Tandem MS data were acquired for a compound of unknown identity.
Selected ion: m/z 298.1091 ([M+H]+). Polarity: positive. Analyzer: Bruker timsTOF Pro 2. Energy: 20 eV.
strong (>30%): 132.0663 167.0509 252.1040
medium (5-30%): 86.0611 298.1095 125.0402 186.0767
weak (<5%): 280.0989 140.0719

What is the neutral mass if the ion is [M+H]+? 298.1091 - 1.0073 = 297.1018 Da.
Of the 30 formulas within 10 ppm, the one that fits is C14H16FNO5 (+1.9 ppm, RDBE 7).
Peak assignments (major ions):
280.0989 C14H15FNO4+, loss of water (H2O)
252.1040 C13H15FNO3+, loss of formic acid (or H2O + CO) (CH2O2)
167.0509 C9H8FO2+, loss of C5H9NO3
132.0663 C5H10NO3+, loss of C9H7FO2
125.0402 C7H6FO+, loss of C7H11NO4
86.0611 C4H8NO+, loss of C10H9FO4
Which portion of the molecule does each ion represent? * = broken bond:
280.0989 *C(=O)C1COCCN1C(=O)CCOc1ccccc1F
252.1040 *C1COCCN1C(=O)CCOc1ccccc1F
167.0509 *C(=O)CCOc1ccccc1F
132.0663 *N1CCOCC1C(=O)O
The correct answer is 4-[3-(2-fluorophenoxy)propanoyl]morpholine-3-carboxylic acid, C14H16FNO5, SMILES O=C(O)C1COCCN1C(=O)CCOc1ccccc1F.
